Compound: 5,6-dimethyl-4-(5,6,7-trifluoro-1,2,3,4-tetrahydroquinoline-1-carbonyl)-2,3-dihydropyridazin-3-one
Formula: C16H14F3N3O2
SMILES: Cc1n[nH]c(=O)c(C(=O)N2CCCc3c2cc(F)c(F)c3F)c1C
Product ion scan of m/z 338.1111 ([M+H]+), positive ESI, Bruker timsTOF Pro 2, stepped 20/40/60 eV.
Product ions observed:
strong (>30%): 151.0509
medium (5-30%): 95.0497 338.1117
weak (<5%): 77.0394 123.0554 169.0614
Collision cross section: 166.9
